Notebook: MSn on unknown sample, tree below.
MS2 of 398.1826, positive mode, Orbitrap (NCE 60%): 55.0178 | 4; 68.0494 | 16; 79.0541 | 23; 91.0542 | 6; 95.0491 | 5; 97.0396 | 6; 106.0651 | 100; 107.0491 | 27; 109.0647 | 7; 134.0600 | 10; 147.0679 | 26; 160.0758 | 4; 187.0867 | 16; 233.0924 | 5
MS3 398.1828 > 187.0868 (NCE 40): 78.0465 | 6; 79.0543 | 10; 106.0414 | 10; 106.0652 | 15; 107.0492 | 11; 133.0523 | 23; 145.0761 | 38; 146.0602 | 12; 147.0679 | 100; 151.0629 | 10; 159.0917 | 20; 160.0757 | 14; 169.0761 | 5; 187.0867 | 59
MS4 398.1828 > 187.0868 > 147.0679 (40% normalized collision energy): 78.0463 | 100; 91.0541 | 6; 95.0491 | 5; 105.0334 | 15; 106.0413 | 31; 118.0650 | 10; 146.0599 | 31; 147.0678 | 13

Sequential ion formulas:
C20H24N5O4+ -(C9H13N3O3)-> C11H11N2O+ -(C2H2N)-> C9H9NO+
Question: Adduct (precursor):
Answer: [M+H]+
Question: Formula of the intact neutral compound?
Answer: C20H23N5O4
Question: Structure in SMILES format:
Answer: CCc1nnc(C2CC(O)CN2C(=O)C2=NN(c3cccc(C)c3)C(=O)CC2)o1
